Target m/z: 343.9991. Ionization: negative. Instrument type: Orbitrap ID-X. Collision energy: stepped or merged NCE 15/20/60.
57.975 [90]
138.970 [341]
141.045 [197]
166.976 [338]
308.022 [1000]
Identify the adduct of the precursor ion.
[M+Cl]-
What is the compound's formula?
C12H6F3N5S
Peak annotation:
308.022 C12H5F3N5S-
SMILES:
c12ccccc1[nH]cc2-c1nn2c(C(F)(F)F)nnc2s1
